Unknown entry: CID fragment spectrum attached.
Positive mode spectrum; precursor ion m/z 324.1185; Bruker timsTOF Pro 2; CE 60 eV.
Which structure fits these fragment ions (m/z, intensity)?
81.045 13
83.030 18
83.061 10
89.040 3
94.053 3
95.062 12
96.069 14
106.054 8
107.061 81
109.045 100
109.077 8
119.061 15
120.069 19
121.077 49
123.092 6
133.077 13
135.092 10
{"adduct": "[M+H]+", "fragments": "120.069 C7H8N2+; 109.045 C7H6F+; 96.069 C5H8N2+", "diagnostic_ions": "109.045 = fluorobenzyl", "formula": "C15H18FN3O2S", "groups": "sulfonamide; benzene ring; pyrrolidine; imidazole; aryl fluoride", "smiles": "Cc1cc(F)ccc1S(=O)(=O)N1CCCC1c1nccn1C"}
